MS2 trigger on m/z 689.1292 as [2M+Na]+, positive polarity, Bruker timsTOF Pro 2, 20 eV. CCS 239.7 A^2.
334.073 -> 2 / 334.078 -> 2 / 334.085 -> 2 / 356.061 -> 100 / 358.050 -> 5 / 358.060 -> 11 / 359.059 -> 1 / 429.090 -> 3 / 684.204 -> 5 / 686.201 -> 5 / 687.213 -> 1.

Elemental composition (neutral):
C13H19NO5S2
